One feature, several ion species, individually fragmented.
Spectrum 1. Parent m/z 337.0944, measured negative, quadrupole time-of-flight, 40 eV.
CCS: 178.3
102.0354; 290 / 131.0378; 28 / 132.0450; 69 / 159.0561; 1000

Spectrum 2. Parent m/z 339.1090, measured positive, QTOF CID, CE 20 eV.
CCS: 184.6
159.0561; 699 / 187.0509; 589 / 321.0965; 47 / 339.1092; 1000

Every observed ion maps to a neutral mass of 338.1017 from 337.0944 as [M-H]-; 338.1017 from 339.1090 as [M+H]+.
FORMULA: C17H14N4O4
FRAGMENTS: from the [M+H]+ precursor, 321.0965 C17H13N4O3+; 187.0509 C10H7N2O2+; 159.0561 C9H7N2O+
SMILES: Cc1c(NC(=O)Cc2n[nH]c(=O)c3ccccc23)cccc1[N+](=O)[O-]
NAME: N-(2-methyl-3-nitrophenyl)-2-(4-oxo-3,4-dihydrophthalazin-1-yl)acetamide
